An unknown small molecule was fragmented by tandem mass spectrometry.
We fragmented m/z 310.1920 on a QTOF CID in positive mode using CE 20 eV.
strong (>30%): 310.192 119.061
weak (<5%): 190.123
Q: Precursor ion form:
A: [M+H]+
Q: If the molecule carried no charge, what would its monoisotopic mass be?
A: 309.1841
Q: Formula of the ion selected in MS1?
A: C19H24N3O+
Q: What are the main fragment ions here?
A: 190.123 C12H16NO+; 119.061 C7H7N2+
Q: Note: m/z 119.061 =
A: C7H7N2+
Q: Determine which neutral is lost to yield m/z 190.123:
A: C7H8N2
Q: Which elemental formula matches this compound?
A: C19H23N3O
Q: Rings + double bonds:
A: 10
Q: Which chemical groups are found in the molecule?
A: alcohol, tertiary amine, nitrile, benzene ring, piperidine
Q: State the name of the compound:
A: 4-{[3-(hydroxymethyl)-3-phenylpiperidin-1-yl]methyl}-1-methyl-1H-pyrrole-2-carbonitrile
Q: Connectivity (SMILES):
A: Cn1cc(CN2CCCC(CO)(c3ccccc3)C2)cc1C#N
